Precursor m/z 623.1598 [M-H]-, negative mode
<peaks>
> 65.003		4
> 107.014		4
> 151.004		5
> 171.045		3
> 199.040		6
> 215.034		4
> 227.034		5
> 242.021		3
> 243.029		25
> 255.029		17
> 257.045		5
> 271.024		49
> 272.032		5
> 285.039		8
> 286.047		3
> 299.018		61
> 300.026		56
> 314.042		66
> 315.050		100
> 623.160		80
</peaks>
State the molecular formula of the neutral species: C28H32O16
Class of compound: Flavonoid glycosides
Biosynthetic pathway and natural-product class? Shikimates and Phenylpropanoids / Flavonoids / Flavonols
Enter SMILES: c1(-c2ccc(O)c(OC)c2)oc2cc(O)cc(O)c2c(=O)c1OC1OC(COC2OC(C)C(O)C(O)C2O)C(O)C(O)C1O
Q: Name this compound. Narcissoside
Which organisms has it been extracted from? Calendula officinalis, Ginkgo biloba, Artemisia capillaris, Nitraria retusa and others
Which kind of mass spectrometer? Orbitrap ID-X, MSn scans merged into one pseudo-MS2
Energy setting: stepped or merged NCE 20/40/45/60
